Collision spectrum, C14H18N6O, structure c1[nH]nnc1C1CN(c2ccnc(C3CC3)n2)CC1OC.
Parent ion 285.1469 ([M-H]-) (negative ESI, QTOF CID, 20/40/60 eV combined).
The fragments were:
285.1476 / 999 <C14H17N6O->, 253.1214 / 774 <C13H13N6->, 198.1039 / 157 <C12H12N3->, 134.0735 / 101 <C7H8N3->, 225.1152 / 54
